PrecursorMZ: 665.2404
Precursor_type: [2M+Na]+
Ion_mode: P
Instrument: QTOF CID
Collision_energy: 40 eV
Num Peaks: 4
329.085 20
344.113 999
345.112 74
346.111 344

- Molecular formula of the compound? C16H20ClN3O2
- Exercise: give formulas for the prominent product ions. 344.113 C16H20ClN3NaO2+
